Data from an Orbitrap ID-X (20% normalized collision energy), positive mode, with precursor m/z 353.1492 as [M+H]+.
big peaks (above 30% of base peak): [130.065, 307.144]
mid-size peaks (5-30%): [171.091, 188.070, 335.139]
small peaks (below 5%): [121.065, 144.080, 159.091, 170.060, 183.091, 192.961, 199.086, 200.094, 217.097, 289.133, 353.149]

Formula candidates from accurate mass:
C20H20N2O4 (-1.1 ppm), C14H25ClF4O3 (-2.6 ppm), C13H20N8O2S (-3.0 ppm), C13H26ClN4O3P (-3.4 ppm); 36 CHNOPSFCl formulas within 5 ppm
So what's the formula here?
C20H20N2O4
Title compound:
3-indol-3-yl-2-[2-(2-methylphenoxy)acetylamino]propanoic acid
Give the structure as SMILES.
c1ccc2[nH]cc(CC(NC(=O)COc3ccccc3C)C(=O)O)c2c1
